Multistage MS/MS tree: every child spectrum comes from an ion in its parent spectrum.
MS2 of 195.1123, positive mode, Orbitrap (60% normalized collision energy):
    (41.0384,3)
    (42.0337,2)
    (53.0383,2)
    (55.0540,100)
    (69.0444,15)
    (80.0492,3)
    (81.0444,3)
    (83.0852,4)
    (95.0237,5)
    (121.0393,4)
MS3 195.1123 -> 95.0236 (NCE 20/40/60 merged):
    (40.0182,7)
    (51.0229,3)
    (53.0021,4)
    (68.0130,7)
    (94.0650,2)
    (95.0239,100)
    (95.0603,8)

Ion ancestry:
C10H15N2O2+ -(C6H12O)-> C4H3N2O+
Question: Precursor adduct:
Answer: [M+H]+
Question: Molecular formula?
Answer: C10H14N2O2
Question: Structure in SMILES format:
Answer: O=C(O)c1cn[nH]c1C1CCCCC1
Question: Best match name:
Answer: 3-cyclohexyl-1H-pyrazole-4-carboxylic acid
